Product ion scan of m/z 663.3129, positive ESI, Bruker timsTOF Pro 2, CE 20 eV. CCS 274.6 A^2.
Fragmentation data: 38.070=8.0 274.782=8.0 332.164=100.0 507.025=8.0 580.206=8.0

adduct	[2M+H]+
formula	C17H21N3O4
